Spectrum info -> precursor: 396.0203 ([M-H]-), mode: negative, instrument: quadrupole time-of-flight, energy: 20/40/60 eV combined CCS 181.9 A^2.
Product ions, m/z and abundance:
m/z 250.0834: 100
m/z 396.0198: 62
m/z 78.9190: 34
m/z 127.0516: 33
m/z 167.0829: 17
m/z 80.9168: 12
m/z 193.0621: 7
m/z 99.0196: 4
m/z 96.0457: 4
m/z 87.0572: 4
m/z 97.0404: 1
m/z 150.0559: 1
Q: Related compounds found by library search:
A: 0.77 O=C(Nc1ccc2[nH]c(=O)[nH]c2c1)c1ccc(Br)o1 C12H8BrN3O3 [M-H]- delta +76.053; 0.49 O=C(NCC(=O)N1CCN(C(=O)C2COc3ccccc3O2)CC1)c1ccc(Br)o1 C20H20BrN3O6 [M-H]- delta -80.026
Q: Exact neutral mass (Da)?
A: 397.0273
Q: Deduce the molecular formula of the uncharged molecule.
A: C15H16BrN3O5
Q: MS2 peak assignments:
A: 250.0834 C11H12N3O4-; 193.0621 C9H9N2O3-; 167.0829 C8H11N2O2-; 127.0516 C5H7N2O2-; 78.9190 Br-
Q: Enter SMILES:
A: O=C(NCc1ccco1)C(C)NC(=O)CNC(=O)c1ccc(Br)o1
